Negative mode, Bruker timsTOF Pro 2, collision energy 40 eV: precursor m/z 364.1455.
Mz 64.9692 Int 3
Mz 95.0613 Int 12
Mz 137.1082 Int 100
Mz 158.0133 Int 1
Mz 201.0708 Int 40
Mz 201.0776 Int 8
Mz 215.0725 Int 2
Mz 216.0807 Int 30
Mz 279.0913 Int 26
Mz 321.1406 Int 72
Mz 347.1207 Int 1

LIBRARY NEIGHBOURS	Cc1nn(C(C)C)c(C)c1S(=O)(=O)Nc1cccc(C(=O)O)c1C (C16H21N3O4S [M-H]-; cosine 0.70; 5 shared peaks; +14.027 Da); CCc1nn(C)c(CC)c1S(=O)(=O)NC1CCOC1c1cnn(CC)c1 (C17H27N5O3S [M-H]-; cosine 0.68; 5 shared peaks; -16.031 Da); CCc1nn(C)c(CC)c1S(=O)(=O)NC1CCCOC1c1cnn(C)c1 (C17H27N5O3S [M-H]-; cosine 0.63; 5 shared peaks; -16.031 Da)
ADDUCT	[M-H]-
CANDIDATE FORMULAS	C16H23N5O3S (+1.7 ppm), C15H25ClFN3O4 (+2.8 ppm), C13H21F6N3O2 (-2.8 ppm), C18H24ClN3O3 (+5.9 ppm), C12H24F4N3O3P (+10.0 ppm); 70 CHNOPSFCl formulas within 10 ppm
FORMULA	C16H23N5O3S
FRAGMENTS	321.1406 C15H21N4O2S-, 279.0913 C12H15N4O2S-, 216.0807 C8H14N3O2S-, 137.1082 C8H13N2-, 95.0613 C5H7N2-
RDBE	8
SMILES	c1cc(CNS(=O)(=O)c2c(C)nn(C(C)C)c2C)cc(NC(N)=O)c1
